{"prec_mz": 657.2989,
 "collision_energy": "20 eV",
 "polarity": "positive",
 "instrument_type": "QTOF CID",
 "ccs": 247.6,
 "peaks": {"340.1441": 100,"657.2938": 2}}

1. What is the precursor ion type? [2M+Na]+
2. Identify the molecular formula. C17H20FN3O2
3. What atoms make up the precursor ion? C34H40F2N6NaO4+
4. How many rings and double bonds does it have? 9
